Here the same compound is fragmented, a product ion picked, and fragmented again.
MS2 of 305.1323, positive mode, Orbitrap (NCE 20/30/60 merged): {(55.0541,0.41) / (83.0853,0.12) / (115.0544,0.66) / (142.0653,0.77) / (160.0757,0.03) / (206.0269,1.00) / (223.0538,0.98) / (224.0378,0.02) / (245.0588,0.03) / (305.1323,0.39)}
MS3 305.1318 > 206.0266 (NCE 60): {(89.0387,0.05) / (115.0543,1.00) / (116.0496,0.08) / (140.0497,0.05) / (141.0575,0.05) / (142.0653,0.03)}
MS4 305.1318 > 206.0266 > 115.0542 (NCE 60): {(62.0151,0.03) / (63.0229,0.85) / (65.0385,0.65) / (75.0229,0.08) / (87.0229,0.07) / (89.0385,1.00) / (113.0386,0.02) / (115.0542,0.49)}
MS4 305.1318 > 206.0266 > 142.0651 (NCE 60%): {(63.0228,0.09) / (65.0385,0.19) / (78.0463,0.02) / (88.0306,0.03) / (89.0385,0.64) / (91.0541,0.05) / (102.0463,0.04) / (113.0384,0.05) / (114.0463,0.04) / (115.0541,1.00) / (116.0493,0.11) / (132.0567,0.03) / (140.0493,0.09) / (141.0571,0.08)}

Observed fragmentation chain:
C16H21N2O2S+ -(C6H13N)-> C10H8NO2S+ -(O2S)-> C10H8N+
Precursor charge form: [M+H]+. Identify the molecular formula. C16H20N2O2S. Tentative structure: Cc1ccc2cccc(S(=O)(=O)NC(C)C3CCC3)c2n1.
